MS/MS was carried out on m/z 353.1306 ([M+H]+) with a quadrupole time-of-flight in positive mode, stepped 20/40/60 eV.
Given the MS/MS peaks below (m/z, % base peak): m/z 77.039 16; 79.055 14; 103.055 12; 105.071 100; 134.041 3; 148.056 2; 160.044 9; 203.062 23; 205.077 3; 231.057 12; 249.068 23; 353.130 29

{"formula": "C20H17FN2O3", "smiles": "Cc1cc(=O)c(C(=O)OCCc2ccccc2)nn1-c1ccccc1F"}
